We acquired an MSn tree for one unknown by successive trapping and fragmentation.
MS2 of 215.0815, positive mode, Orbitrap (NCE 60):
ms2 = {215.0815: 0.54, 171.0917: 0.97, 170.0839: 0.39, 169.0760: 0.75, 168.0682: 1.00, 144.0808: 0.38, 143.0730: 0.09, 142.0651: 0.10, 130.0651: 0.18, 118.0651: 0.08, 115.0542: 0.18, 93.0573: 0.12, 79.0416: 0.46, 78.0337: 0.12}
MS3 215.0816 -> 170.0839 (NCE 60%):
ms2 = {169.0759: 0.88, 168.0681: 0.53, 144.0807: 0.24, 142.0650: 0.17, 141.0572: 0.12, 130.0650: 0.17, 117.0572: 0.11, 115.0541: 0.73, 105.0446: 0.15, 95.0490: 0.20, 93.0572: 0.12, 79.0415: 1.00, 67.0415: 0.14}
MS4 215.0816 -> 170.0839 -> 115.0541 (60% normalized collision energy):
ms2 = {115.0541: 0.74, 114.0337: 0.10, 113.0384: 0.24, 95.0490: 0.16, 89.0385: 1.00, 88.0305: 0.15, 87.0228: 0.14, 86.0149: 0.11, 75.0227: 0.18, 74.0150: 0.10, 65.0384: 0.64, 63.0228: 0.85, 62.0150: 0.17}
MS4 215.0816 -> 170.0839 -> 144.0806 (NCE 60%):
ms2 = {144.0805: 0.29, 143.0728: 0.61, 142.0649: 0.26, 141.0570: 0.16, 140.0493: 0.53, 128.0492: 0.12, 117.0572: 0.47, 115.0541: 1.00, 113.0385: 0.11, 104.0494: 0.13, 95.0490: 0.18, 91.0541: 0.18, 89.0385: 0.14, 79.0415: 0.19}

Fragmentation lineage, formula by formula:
C12H11N2O2+ -(CHO2)-> C11H10N2+ -(CN)-> C10H10N+
Question: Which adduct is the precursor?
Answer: [M+H]+
Question: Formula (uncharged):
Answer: C12H10N2O2
Question: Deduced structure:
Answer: O=C(O)c1cccc(Nc2ccncc2)c1
